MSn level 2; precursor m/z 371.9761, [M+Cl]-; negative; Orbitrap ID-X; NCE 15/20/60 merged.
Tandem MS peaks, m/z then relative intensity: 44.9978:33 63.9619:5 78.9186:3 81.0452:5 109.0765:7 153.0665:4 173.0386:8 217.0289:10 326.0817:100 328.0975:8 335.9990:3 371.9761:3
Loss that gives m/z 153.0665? C6H3BrClNO. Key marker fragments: 78.9186 = bromide. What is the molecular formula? C13H12BrN3O3. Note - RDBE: 9. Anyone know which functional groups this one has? amide, pyridine, furan, aryl bromide. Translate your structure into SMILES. O=C(NCCNC(=O)c1ccc(Br)o1)c1cccnc1.
